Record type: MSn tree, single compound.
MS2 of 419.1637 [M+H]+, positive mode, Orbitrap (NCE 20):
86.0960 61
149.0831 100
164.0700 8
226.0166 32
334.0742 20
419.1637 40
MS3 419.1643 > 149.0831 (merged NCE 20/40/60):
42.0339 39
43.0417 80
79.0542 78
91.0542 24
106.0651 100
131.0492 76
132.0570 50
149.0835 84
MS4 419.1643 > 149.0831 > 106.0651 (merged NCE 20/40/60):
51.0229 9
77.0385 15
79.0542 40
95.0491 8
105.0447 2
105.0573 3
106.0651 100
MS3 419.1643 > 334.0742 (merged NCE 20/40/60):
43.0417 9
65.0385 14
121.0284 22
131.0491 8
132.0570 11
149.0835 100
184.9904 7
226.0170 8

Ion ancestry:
C21H27N2O5S+ -(C12H16NO4S)-> C9H11NO+ -(C2H3O)-> C7H8N+
C21H27N2O5S+ -(C5H11N)-> C16H16NO5S+
Formula	C21H26N2O5S
Smiles	COc1ccccc1C(CNS(=O)(=O)c1ccc2c(c1)OCO2)N1CCCCC1
